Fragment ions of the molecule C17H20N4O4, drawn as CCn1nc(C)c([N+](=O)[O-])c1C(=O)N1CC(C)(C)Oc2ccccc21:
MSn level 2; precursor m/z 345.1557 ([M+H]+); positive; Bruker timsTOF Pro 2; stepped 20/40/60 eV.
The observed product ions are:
**Abundant (>30%)** 345.1560 [C17H21N4O4+] / 120.0449 [C7H6NO+]
**Less abundant (5-30%)** 162.0920 [C10H12NO+] / 163.0991 / 69.0088 / 164.1065 [C10H14NO+] / 134.0970 [C9H12N+] / 148.0757 [C9H10NO+] / 136.0397 [C7H6NO2+] / 182.0564 [C7H8N3O3+] / 317.1243 [C15H17N4O4+] / 108.0450 [C6H6NO+] / 147.0690 / 154.0252 [C5H4N3O3+] / 134.0603 [C8H8NO+]
**Low abundance (<5%)** 97.0398 / 117.0701 [C9H9+] / 145.0654 [C10H9O+] / 146.0621 [C9H8NO+] / 80.0499 [C5H6N+]
